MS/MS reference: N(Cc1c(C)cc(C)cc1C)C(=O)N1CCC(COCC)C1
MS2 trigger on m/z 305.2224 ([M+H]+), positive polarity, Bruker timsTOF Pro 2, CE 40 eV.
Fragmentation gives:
strong (>30%): 133.101 [C10H13+]
medium (5-30%): 84.081 [C5H10N+] 105.070 [C8H9+] 112.076 [C6H10NO+] 128.071 [C6H10NO2+] 130.123 [C7H16NO+] 156.102 [C8H14NO2+]
weak (<5%): 91.054 [C7H7+]
Collision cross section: 177.2
